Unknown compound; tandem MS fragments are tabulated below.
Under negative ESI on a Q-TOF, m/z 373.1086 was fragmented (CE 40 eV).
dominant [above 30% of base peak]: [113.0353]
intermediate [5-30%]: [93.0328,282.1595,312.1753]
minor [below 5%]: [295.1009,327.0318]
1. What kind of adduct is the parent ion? [M+HCOO]-
2. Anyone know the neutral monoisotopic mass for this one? 328.1102
3. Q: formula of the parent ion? C15H19ClFN4O4-
4. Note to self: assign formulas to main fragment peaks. 113.0353 C4H5N2O2-, 93.0328 C6H5O-
5. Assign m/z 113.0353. C4H5N2O2-
6. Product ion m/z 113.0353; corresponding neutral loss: C11H14ClFN2O2
7. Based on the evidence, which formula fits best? C14H18ClFN4O2
8. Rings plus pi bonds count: 7
9. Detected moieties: amide, aniline nitrogen, urea, benzene ring, piperazine, aryl fluoride, aryl chloride
10. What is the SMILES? CNC(=O)NCC(=O)N1CCN(c2ccc(F)cc2Cl)CC1
